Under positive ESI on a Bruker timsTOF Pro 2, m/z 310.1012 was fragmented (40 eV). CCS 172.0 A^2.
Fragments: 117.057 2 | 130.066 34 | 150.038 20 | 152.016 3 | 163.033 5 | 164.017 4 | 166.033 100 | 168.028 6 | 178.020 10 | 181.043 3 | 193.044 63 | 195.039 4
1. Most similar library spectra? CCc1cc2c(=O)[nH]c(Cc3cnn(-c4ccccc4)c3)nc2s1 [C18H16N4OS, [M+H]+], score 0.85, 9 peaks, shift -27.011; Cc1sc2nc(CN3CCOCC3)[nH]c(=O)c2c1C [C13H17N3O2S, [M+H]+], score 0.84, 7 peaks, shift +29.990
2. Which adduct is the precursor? [M+H]+
3. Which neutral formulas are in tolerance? C17H15N3OS (+1.1 ppm), C22H12FN (-4.7 ppm), C11H17ClF5NO (+6.6 ppm), C9H14ClF2N7O (+7.4 ppm), C14H19N3OS2 (-9.8 ppm); 48 CHNOPSFCl formulas within 10 ppm
4. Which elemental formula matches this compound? C17H15N3OS
5. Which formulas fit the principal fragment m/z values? 193.044 C9H9N2OS+; 178.020 C8H6N2OS+; 130.066 C9H8N+
6. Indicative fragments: 130.066 = indolylmethyl (quinolinium)
7. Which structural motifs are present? benzene ring, indole, thiophene, pyrimidine
8. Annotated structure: CCc1cc2c(=O)[nH]c(Cc3c[nH]c4ccccc34)nc2s1
9. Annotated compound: 6-ethyl-2-[(1H-indol-3-yl)methyl]-3H,4H-thieno[2,3-d]pyrimidin-4-one
